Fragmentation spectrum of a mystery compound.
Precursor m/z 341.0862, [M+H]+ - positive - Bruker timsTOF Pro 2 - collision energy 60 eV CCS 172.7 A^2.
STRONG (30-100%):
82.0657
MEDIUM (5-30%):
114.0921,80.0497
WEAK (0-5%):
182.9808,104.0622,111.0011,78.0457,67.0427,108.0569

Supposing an [M+H]+ ion, M works out to 341.0862 - 1.0073 = 340.0789 Da.
The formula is C15H21BrN2O2 (+0.8 ppm, RDBE 6).
Assign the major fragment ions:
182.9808 C8H8Br+, loss of C7H14N2O2
114.0921 C6H12NO+, loss of C9H10BrNO
104.0622 C8H8+, loss of C7H14BrN2O2
82.0657 C5H8N+, loss of C10H14BrNO2
80.0497 C5H6N+, loss of C10H16BrNO2
Each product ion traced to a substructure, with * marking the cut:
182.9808 *Cc1cc(Br)ccc1C
114.0921 *C1CC(OC)CN1C
104.0622 *Cc1cc(*)ccc1C
82.0657 *C1CC(*)N(C)C1
In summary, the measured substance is COC1CC(C(=O)NCc2cc(Br)ccc2C)N(C)C1, of composition C15H21BrN2O2.
